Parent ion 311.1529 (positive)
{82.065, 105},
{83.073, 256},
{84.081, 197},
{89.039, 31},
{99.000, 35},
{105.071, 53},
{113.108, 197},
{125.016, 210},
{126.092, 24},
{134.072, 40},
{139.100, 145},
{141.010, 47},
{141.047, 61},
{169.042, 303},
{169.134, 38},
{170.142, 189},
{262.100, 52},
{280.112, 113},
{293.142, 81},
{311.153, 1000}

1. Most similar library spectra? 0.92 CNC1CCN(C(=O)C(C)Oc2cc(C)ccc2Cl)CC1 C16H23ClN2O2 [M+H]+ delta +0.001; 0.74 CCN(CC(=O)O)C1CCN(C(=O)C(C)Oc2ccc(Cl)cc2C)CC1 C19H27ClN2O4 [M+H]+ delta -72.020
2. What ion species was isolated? [M+H]+
3. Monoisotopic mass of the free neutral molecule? 310.1448
4. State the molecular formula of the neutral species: C16H23ClN2O2
5. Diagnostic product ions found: 125.016 = chlorobenzyl; 84.081 = tetrahydropyridinium (piperidine type)
6. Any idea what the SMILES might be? CNC1CCN(C(=O)C(C)Oc2ccc(Cl)cc2C)CC1
7. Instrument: Bruker timsTOF Pro 2
8. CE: stepped 20/40/60 eV
9. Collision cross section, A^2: 166.8
